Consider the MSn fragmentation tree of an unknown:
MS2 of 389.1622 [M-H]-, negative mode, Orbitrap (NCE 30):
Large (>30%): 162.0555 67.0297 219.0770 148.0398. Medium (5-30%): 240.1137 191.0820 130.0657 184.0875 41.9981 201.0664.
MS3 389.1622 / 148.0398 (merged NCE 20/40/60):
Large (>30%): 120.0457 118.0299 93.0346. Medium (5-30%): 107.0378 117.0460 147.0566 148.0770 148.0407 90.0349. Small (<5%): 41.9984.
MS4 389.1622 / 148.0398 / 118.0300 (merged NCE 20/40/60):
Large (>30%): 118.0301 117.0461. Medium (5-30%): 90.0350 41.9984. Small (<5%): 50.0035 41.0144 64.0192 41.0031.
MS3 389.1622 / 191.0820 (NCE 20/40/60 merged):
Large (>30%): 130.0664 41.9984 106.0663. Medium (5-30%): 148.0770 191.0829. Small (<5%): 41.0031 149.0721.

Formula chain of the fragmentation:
C22H21N4O3-, minus C14H15N3O gives C8H6NO2-, minus CH2O gives C7H4NO-
C22H21N4O3-, minus C12H10N2O gives C10H11N2O2-
{"formula": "C22H22N4O3", "smiles": "CC1Oc2ccccc2N(CC(=O)NCc2ccccc2Cn2ccnc2)C1=O"}
